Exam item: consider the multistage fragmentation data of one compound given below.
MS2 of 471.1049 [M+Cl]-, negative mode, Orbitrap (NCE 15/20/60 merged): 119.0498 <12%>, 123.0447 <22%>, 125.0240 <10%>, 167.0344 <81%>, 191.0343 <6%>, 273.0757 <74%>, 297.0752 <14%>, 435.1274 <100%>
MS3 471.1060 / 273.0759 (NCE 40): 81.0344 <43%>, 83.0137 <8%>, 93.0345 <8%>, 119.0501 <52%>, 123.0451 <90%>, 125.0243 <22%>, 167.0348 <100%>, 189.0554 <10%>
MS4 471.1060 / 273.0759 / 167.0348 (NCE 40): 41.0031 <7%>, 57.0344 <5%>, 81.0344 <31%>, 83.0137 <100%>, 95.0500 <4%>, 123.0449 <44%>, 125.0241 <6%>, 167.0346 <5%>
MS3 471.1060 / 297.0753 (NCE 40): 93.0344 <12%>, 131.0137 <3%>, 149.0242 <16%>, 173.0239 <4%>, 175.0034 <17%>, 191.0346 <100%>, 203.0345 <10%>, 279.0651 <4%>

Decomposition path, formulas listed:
C21H24ClO10-, minus C6H11ClO5 gives C15H13O5-, minus C7H6O gives C8H7O4-
1. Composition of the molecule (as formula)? C21H24O10
2. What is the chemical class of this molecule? Flavonoid glycosides
3. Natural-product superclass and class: Shikimates and Phenylpropanoids / Flavonoids
4. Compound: Trilobatin
5. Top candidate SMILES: O=C(CCc1ccc(O)cc1)c1c(O)cc(OC2OC(CO)C(O)C(O)C2O)cc1O
